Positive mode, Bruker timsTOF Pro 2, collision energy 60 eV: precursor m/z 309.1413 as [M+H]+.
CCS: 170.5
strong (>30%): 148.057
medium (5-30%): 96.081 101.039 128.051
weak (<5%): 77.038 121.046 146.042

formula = C16H18F2N2O2
groups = amide, alcohol, benzene ring, indole, piperidine, aryl fluoride
smiles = O=C(Cc1c[nH]c2cc(F)ccc12)N1CCCC(F)(CO)C1
